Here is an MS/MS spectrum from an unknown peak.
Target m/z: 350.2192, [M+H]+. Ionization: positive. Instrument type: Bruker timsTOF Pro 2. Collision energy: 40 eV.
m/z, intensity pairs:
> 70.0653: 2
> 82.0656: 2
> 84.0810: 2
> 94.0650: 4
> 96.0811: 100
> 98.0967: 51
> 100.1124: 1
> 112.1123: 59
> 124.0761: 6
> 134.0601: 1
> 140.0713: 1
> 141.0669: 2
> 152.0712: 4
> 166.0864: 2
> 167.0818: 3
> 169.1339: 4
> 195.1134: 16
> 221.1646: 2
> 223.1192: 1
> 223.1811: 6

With [M+H]+ as the ion type, we get M = 350.2192 - 1.0073 = 349.2119.
How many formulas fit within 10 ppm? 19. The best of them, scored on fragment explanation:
C17H27N5O3 +1.5 ppm, 100%
C12H28ClN9O +4.0 ppm, 100%
C11H28N9O2P +4.5 ppm, 99%
C15H26F3N5O +8.5 ppm, 98%
C12H25F2N9O -8.8 ppm, 98%
Rather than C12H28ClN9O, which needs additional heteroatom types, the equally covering C17H27N5O3 is selected (+1.5 ppm, RDBE 7).
Interpretation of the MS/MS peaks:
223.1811 C13H23N2O+, loss of C4H5N3O2
169.1339 C9H17N2O+, loss of C8H11N3O2
124.0761 C7H10NO+, loss of C10H18N4O2
112.1123 C7H14N+, loss of C10H14N4O3
98.0967 C6H12N+, loss of C11H16N4O3
96.0811 C6H10N+, loss of C11H18N4O3
94.0650 C6H8N+, loss of C11H20N4O3
Substructure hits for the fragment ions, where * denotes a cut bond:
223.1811 *C1CCN(CC(=O)N2CCC(C)CC2)CC1
124.0761 *C(=O)N1CCC(C)CC1
98.0967 *N1CCC(C)CC1
96.0811 *N1CCC(C)CC1
Hit: methyl 1-{1-[2-(4-methylpiperidin-1-yl)-2-oxoethyl]piperidin-4-yl}-1H-1,2,3-triazole-4-carboxylate, C17H27N5O3, COC(=O)c1cn(C2CCN(CC(=O)N3CCC(C)CC3)CC2)nn1
